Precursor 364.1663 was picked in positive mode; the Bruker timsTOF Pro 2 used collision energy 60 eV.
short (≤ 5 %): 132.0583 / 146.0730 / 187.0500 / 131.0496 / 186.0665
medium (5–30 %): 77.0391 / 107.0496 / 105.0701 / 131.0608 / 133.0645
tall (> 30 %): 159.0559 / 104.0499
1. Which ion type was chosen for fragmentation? [M+H]+
2. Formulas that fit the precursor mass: C21H21N3O3 (+2.0 ppm), C13H22F5N3O3 (+2.5 ppm), C21H24ClF2N (+6.9 ppm), C17H17N9O (+9.4 ppm); 71 CHNOPSFCl formulas within 10 ppm
3. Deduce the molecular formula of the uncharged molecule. C21H21N3O3
4. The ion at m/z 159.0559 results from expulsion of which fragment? C12H15NO2
5. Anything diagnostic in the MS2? 77.0391 = phenyl
6. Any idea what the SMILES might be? Cn1nc(C(=O)N2CCCCC2c2cccc(O)c2)c(=O)c2ccccc21
